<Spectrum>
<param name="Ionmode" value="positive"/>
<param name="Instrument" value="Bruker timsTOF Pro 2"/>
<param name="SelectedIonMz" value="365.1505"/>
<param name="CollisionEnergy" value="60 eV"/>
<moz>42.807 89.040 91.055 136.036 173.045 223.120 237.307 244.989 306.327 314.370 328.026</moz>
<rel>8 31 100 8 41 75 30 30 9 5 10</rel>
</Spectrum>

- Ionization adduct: [M+H-H2O]+
- Monoisotopic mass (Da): 382.1529
- Which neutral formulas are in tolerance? C21H22N2O5 (+2.4 ppm), C11H21ClF2N10O (-4.8 ppm), C16H26Cl2F2N4 (+9.2 ppm); 109 CHNOPSFCl formulas within 10 ppm
- Formula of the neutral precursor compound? C21H22N2O5
- Assign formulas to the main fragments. 223.120 C12H17NO3+, 173.045 C10H7NO2+, 91.055 C7H7+
- Give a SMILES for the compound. COc1ccc(CNC(=O)C2CCN(c3ccc(C)cc3)C2=O)cc1C(=O)O
- Exam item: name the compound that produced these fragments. 2-methoxy-5-({[1-(4-methylphenyl)-2-oxopyrrolidin-3-yl]formamido}methyl)benzoic acid
